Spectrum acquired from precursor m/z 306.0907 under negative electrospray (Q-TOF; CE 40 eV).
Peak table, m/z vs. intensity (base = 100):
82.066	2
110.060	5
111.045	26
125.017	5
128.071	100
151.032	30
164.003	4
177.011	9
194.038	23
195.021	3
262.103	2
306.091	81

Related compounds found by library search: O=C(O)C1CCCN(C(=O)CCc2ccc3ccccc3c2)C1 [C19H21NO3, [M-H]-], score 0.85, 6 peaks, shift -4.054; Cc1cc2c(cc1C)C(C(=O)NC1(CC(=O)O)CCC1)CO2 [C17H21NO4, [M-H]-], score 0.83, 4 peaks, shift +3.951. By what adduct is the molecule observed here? [M-H]-. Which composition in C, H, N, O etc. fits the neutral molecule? C16H18ClNO3. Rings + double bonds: 8. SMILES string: O=C(O)C1CCC(NC(=O)C2CC2c2ccc(Cl)cc2)C1.
